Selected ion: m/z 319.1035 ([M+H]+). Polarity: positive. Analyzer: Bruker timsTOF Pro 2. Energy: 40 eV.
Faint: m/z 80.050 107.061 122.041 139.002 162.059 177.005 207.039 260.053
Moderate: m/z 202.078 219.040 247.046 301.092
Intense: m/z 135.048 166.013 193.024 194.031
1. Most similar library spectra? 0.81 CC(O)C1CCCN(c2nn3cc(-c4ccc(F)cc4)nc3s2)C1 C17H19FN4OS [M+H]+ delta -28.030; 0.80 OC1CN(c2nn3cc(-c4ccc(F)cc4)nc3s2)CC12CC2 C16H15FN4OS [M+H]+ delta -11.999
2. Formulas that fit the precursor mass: C10H10F4N8 (-0.7 ppm), C15H15FN4OS (+3.7 ppm), C12H19FN4OS2 (-6.9 ppm), C19H17ClF2 (-7.7 ppm); 66 CHNOPSFCl formulas within 10 ppm
3. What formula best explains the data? C15H15FN4OS
4. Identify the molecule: 1-cyclopropyl-2-{[6-(4-fluorophenyl)imidazo[2,1-b][1,3,4]thiadiazol-2-yl]amino}ethan-1-ol
5. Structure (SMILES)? C(Nc1nn2cc(-c3ccc(F)cc3)nc2s1)C(O)C1CC1
